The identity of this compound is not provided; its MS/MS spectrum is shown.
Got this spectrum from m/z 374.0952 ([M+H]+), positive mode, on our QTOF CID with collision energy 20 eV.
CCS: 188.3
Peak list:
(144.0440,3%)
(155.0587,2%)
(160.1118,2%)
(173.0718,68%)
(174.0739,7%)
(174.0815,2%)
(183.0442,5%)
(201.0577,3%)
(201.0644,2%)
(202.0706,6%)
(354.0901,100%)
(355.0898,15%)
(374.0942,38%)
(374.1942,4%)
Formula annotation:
C18H13F2N3O4
SMILES:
Cn1nc(CC(=O)Nc2ccc3c(c2)OC(F)(F)O3)c2ccccc2c1=O
